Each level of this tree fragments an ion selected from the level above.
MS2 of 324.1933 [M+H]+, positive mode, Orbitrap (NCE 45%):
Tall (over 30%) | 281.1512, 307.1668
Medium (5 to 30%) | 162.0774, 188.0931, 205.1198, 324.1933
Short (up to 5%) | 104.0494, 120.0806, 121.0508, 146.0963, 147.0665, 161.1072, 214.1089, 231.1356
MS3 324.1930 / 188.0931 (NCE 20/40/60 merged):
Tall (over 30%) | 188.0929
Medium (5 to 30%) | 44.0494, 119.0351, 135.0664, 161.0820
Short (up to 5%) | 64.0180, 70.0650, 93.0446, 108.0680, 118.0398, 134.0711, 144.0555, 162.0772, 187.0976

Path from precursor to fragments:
C17H22N7+, minus C8H12N2 gives C9H10N5+
{"formula": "C17H21N7", "smiles": "NCCn1ncc2c(N3CCN(c4ccccc4)CC3)ncnc21"}
